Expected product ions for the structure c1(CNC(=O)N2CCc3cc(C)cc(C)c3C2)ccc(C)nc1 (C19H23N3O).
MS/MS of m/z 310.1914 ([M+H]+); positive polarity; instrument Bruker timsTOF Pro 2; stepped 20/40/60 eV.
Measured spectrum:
149.072; 100 (C8H9N2O+) / 310.192; 45 (C19H24N3O+) / 107.073; 34 (C7H9N+) / 162.128; 9 (C11H16N+) / 106.066; 6 (C7H8N+) / 133.102; 3 (C10H13+)
Ion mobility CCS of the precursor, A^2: 180.0
